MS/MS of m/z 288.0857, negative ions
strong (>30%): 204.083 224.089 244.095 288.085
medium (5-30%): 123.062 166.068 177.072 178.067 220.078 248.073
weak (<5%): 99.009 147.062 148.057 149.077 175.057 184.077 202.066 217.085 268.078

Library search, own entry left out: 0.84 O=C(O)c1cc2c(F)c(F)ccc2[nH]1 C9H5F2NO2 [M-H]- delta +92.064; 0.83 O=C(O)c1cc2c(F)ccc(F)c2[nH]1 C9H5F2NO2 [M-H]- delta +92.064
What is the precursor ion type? [M-H]-
Possible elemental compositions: C13H14F3NO3 (+1.4 ppm), C8H12FN7O4 (-1.7 ppm), C16H13F2NO2 (+5.3 ppm), C11H11F4N5 (-7.2 ppm), C11H13F6NO (+9.8 ppm); 38 CHNOPSFCl formulas within 10 ppm
From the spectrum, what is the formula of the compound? C13H14F3NO3
Which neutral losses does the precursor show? CO2 (carbon dioxide) to 244.095
Contained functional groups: carboxylic acid, amide, benzene ring, aryl fluoride
Structure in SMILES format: Cc1cc(C(=O)NC(CC(F)F)C(=O)O)cc(C)c1F
Instrument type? Bruker timsTOF Pro 2
Collision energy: 20/40/60 eV combined
Collision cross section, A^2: 167.6
